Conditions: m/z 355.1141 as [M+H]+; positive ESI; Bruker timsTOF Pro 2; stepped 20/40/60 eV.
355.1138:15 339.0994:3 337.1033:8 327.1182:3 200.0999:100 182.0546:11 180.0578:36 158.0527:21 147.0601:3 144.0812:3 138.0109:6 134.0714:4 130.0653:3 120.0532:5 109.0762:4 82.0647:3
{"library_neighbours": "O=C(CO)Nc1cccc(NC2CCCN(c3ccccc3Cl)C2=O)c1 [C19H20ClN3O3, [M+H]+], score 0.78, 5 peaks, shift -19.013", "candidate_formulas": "C16H17ClF2N4O (+2.6 ppm), C12H22ClF3O6 (+3.2 ppm), C9H19F4N4O4P (-3.3 ppm), C16H22F4S2 (-8.7 ppm); 105 CHNOPSFCl formulas within 10 ppm", "formula": "C16H17ClF2N4O", "precursor_ion": "C16H18ClF2N4O+", "smiles": "O=C1C(Nc2cnn(CC(F)F)c2)CCCN1c1ccccc1Cl"}
